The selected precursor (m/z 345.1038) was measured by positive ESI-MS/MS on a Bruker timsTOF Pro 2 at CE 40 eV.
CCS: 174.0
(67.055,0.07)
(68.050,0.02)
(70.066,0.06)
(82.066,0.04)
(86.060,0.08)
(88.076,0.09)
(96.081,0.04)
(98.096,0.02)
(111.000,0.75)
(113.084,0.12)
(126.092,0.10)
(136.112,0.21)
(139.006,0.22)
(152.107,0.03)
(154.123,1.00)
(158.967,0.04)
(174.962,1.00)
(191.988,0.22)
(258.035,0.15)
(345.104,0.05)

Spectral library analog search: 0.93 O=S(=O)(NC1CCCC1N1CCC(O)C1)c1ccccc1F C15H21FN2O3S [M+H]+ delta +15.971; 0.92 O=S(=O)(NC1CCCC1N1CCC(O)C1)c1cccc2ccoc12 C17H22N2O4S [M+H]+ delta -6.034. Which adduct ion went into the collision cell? [M+H]+. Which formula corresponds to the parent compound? C15H21ClN2O3S. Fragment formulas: 191.988 C6H7ClNO2S+; 174.962 C6H4ClO2S+; 154.123 C9H16NO+; 136.112 C9H14N+; 111.000 C6H4Cl+. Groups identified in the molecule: alcohol, tertiary amine, sulfonamide, benzene ring, pyrrolidine, aryl chloride. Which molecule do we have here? 2-chloro-N-[(1R,2S)-2-(3-hydroxypyrrolidin-1-yl)cyclopentyl]benzene-1-sulfonamide. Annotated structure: O=S(=O)(NC1CCCC1N1CCC(O)C1)c1ccccc1Cl.
